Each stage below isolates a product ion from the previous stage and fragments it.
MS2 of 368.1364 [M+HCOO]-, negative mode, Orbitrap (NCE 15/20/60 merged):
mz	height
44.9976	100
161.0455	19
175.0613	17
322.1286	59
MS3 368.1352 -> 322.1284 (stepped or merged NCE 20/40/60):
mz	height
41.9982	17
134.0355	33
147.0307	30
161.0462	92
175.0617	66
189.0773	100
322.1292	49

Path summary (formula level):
C18H18N5O4- -(CH2O2)-> C17H16N5O2-
- Molecular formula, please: C17H17N5O2
- Structure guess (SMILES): O=C(Cn1cnc2nc3n(c2c1=O)CCC3)NCc1ccccc1
- What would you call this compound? N-benzyl-2-(4-oxo-4,6,7,8-tetrahydro-3H-pyrrolo[2,1-f]purin-3-yl)acetamide
